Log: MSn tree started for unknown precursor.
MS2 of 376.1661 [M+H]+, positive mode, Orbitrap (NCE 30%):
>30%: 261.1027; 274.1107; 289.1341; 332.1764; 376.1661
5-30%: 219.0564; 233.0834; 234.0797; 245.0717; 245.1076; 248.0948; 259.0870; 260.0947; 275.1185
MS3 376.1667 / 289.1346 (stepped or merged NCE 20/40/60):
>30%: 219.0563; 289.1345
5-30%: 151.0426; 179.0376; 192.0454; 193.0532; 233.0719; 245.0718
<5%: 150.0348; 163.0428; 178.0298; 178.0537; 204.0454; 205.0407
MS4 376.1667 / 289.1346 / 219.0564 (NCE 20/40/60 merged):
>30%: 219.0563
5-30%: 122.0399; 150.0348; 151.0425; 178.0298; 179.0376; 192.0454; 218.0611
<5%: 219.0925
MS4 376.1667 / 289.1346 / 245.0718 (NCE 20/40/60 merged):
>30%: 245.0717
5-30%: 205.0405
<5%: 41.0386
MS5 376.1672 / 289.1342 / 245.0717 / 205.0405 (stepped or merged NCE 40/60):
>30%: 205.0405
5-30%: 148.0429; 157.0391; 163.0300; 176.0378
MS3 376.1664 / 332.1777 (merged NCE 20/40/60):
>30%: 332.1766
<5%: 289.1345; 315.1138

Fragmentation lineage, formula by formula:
C19H23FN3O4+, minus C3H5NO2 gives C16H18FN2O2+, minus C5H10 gives C11H8FN2O2+
C19H23FN3O4+, minus C3H5NO2 gives C16H18FN2O2+, minus C3H8 gives C13H10FN2O2+, minus C3H4 gives C10H6FN2O2+
C19H23FN3O4+, minus CO2 gives C18H23FN3O2+
Give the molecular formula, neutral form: C19H22FN3O4. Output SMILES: COc1c(N2CCNC(C)C2)c(F)cc2c(=O)c(C(=O)O)cn(C3CC3)c12. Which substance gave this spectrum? Gatifloxacin.
